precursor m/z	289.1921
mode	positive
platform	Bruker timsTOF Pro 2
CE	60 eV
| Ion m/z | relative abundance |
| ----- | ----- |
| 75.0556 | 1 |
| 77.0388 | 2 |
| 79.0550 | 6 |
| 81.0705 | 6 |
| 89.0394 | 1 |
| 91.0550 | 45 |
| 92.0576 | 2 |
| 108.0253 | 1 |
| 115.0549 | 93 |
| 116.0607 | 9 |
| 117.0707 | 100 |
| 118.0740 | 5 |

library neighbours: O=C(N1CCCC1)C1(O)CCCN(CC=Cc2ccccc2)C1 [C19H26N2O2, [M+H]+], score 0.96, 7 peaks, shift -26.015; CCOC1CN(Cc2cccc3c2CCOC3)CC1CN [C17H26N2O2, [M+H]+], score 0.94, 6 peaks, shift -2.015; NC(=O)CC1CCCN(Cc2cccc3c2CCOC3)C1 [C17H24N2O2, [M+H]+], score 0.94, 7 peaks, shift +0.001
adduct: [M+H]+
formula: C17H24N2O2
diagnostic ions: 91.0550 = benzyl/tropylium
smiles: CN(C(=O)NC1CCC(O)CC1)C1CCc2ccccc21
